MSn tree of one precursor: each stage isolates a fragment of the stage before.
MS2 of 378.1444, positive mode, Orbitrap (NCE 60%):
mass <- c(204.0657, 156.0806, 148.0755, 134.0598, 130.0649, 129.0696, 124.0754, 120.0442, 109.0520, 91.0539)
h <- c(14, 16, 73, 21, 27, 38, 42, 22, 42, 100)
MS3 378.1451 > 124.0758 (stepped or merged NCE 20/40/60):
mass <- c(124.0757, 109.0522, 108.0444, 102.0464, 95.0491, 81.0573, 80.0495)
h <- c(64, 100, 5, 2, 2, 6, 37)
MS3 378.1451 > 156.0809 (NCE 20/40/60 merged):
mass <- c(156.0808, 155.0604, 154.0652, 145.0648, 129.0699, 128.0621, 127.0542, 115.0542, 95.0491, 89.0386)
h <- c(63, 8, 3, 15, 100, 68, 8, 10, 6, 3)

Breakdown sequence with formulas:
C21H20N3O4+ -(C14H10N2O3)-> C7H10NO+
Which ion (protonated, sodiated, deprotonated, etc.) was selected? [M+H]+. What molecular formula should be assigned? C21H19N3O4. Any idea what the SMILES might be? CN1C(=O)C(NC(=O)c2cc(Cc3ccccc3)on2)COc2ccccc21.
